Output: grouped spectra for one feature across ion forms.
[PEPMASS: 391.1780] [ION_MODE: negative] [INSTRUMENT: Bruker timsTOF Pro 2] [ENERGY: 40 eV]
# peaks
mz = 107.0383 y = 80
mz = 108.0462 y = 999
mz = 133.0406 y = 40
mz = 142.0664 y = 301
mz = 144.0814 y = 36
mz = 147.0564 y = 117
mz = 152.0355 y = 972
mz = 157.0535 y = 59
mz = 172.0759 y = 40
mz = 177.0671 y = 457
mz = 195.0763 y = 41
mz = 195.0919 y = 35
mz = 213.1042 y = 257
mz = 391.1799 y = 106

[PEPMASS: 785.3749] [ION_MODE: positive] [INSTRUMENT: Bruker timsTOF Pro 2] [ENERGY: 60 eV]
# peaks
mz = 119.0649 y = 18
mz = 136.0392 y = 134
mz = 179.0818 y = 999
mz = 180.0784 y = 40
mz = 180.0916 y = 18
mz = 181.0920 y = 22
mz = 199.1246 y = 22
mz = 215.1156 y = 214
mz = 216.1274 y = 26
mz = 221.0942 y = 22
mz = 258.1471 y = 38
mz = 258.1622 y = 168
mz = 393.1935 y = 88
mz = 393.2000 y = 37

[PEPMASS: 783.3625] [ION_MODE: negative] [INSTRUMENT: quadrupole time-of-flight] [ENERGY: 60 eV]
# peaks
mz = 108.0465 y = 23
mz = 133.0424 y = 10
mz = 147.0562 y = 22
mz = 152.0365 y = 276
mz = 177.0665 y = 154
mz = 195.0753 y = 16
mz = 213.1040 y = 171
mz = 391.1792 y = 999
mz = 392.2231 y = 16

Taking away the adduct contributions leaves 392.1853 from 391.1780 as [M-H]-; 392.1838 from 785.3749 as [2M+H]+; 392.1849 from 783.3625 as [2M-H]-.
formula: C22H24N4O3
fragments: from the [2M-H]- precursor, 391.1792 C22H23N4O3-, 213.1040 C13H13N2O-, 177.0665 C9H9N2O2-
smiles: Cc1cc(=O)c(C(=O)N2CCOCC2c2c(C)nn(-c3ccccc3)c2C)c[nH]1
